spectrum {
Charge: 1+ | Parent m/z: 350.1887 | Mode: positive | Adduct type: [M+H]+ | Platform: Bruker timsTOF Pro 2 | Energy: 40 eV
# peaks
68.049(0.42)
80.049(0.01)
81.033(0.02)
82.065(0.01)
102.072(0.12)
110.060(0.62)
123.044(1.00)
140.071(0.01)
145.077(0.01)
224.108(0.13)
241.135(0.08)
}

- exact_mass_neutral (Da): 349.1802
- Which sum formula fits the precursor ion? C18H25FN3O3+
- Assigned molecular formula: C18H24FN3O3
- What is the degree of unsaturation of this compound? 8
- Enter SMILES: Cc1cc(C(=O)NCC2CC(F)CN2Cc2c(C)noc2C)c(C)o1
